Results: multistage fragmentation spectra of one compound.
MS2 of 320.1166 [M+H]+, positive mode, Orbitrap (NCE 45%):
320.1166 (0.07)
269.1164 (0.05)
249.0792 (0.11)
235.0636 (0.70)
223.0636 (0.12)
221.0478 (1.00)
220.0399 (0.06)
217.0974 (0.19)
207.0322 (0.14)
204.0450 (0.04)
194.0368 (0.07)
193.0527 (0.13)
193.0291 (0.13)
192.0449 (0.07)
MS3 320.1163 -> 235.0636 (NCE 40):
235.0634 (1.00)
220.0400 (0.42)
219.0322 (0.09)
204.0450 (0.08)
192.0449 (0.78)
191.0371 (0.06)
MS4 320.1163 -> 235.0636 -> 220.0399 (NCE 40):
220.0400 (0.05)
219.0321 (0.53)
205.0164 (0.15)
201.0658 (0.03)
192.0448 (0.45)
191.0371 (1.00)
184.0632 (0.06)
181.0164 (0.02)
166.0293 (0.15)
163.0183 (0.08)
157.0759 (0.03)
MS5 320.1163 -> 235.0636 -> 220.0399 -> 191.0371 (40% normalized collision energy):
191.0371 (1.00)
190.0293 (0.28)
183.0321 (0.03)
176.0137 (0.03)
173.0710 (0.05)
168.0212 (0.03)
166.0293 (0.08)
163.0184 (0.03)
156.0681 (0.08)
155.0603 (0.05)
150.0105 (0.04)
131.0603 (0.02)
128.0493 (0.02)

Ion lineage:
C16H19ClN3O2+ -(C4H7NO)-> C12H12ClN2O+ -(CH3)-> C11H9ClN2O+ -(CHO)-> C10H8ClN2+
Q: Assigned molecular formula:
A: C16H18ClN3O2
Q: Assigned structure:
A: COc1ccc2ncc(Cl)c(N(C)CC(=O)NC3CC3)c2c1
